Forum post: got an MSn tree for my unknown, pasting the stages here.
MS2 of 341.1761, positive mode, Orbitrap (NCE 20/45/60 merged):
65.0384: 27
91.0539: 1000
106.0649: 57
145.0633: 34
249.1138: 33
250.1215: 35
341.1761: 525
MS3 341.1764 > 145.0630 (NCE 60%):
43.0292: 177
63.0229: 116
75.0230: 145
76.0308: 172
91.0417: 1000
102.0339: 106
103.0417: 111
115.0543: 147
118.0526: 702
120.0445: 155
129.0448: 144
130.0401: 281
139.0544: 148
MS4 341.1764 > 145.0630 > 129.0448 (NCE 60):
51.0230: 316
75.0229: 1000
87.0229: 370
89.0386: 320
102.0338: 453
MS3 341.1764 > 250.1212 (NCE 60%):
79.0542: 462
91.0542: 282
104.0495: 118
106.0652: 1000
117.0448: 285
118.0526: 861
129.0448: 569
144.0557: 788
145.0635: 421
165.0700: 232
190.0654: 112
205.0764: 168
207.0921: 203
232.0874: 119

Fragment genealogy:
C22H21N4+ -(C14H14N)-> C8H7N3+ -(H2N)-> C8H5N2+
C22H21N4+ -(C7H7)-> C15H14N4+
ADDUCT: [M+H]+
FORMULA: C22H20N4
SMILES: c1cccc2nc(NCc3ccccc3)nc(NCc3ccccc3)c12
NAME: DBeQ
